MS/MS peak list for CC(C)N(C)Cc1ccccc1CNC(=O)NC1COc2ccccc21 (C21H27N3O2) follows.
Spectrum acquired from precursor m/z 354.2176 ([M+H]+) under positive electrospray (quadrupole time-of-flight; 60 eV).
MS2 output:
91.0548	999
120.0817	829
93.0706	521
119.0505	252
146.0611	176
77.0397	105
105.0708	99
118.0659	85
Ion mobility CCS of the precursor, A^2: 182.6
